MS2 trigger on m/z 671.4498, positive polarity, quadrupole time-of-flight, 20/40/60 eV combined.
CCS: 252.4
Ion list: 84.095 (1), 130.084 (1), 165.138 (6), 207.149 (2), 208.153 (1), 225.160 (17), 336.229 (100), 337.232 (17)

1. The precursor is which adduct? [2M+H]+
2. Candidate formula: C18H29N3O3
3. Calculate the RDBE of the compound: 6
4. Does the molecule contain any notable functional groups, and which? carboxylic acid; amide; piperidine; pyrazole
5. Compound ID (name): 1-{3-[3,5-dimethyl-1-(2-methylpropyl)-1H-pyrazol-4-yl]propanoyl}piperidine-2-carboxylic acid
6. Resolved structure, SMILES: Cc1nn(CC(C)C)c(C)c1CCC(=O)N1CCCCC1C(=O)O
